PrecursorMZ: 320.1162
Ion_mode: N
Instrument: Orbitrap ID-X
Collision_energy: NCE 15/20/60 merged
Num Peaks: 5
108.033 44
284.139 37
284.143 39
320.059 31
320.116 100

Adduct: [M+Cl]-
Formula: C16H19N3O2
Groups: urea; benzene ring; pyridine
Smiles: CCn1cc(NC(=O)NC(C)c2ccccc2)ccc1=O
Name: 3-(1-ethyl-6-oxo-1,6-dihydropyridin-3-yl)-1-[(1S)-1-phenylethyl]urea
